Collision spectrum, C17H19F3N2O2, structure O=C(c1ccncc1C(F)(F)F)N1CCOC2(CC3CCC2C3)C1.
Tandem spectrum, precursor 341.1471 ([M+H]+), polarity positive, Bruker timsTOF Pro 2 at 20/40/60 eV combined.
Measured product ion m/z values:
77.0387 = 21 C6H5+, 79.0543 = 90 C6H7+, 107.0858 = 42 C8H11+, 128.0310 = 33 C6H4F2N+, 146.0219 = 28 C6H3F3N+, 147.0293 = 24 C6H4F3N+, 148.0374 = 752 C6H5F3N+, 166.1230 = 110 C10H16NO+, 174.0168 = 23 C7H3F3NO+, 341.1479 = 1000 C17H20F3N2O2+
